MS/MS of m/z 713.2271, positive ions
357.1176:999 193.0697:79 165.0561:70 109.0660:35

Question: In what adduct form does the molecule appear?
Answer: [2M+H]+
Question: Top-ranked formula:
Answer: C15H15F3N4O3
Question: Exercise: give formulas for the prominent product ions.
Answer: 193.0697 C6H8F3N4+
Question: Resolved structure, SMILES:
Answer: COc1cccc(C(C(=O)O)N2CCn3c(nnc3C(F)(F)F)C2)c1
Question: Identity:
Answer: 2-(3-methoxyphenyl)-2-[3-(trifluoromethyl)-5H,6H,7H,8H-[1,2,4]triazolo[4,3-a]pyrazin-7-yl]acetic acid
Question: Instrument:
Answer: Bruker timsTOF Pro 2
Question: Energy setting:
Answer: 20/40/60 eV combined
Question: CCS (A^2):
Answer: 241.7
